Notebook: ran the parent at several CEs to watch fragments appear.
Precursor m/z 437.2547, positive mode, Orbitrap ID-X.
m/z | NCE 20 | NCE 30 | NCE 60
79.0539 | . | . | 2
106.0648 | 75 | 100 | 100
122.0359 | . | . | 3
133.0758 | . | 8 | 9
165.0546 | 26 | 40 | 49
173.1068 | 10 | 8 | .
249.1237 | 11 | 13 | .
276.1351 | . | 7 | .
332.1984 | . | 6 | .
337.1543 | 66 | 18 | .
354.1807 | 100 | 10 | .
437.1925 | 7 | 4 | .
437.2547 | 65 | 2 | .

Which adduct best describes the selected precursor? [M+H]+. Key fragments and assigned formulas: 337.1543 C20H21N2O3+, 249.1237 C13H17N2O3+, 165.0546 C9H9O3+, 106.0648 C7H8N+. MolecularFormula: C25H32N4O3. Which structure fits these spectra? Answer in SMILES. COc1cccc(C(=O)N2CCC3(C2)NCc2ccccc2N=C3NC(C)(C)C)c1OC.
